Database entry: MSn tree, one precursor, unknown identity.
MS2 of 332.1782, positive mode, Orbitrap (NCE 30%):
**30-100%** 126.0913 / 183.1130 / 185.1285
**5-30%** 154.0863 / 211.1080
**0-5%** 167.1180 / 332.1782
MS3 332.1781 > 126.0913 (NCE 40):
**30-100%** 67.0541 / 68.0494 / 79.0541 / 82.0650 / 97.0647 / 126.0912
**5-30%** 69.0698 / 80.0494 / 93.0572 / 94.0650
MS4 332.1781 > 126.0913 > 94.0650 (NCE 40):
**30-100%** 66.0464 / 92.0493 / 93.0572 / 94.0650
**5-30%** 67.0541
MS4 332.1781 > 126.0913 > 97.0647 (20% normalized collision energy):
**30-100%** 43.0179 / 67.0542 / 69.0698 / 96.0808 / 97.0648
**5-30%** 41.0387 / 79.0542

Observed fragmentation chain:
C15H24F2N3O3+ -(C8H12F2N2O2)-> C7H12NO+ -(CH4O)-> C6H8N+
C15H24F2N3O3+ -(C8H12F2N2O2)-> C7H12NO+ -(CH3N)-> C6H9O+
1. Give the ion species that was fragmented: [M+H]+
2. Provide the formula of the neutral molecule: C15H23F2N3O3
3. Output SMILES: CNC(=O)C12CCOCC1CN(C(=O)NC1CCC(F)(F)C1)C2
4. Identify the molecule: rac-(3aR,7aR)-N2-(3,3-difluorocyclopentyl)-N7a-methyl-octahydropyrano[3,4-c]pyrrole-2,7a-dicarboxamide
